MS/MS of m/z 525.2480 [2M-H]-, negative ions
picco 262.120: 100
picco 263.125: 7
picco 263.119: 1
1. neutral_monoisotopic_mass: 263.1270
2. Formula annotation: C13H17N3O3
3. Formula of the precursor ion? C26H33N6O6-
4. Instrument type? Bruker timsTOF Pro 2
5. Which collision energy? 40 eV
6. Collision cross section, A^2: 217.2
